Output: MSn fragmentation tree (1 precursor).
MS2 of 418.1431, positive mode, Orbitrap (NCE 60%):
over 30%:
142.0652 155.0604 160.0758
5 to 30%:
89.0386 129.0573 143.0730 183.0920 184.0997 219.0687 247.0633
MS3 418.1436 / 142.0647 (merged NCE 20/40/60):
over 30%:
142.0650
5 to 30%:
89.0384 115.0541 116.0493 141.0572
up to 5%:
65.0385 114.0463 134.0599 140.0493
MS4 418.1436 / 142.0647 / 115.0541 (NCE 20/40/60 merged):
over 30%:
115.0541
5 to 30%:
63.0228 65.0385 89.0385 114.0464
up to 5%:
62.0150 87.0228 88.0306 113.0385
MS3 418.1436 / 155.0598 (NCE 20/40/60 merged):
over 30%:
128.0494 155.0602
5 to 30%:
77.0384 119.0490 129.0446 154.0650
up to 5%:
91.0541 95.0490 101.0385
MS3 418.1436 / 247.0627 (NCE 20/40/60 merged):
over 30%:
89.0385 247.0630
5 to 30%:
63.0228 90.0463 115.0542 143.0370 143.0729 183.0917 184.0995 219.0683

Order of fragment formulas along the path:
C23H21ClN5O+, minus C13H14ClN3O gives C10H7N2+
C23H21ClN5O+, minus C10H9N3 gives C13H12ClN2O+
Which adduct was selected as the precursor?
[M+H]+
Determine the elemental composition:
C23H20ClN5O
Write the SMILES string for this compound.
Cc1nn(Cc2cccc(C(=O)NN=Cc3cccc4cccnc34)c2)c(C)c1Cl
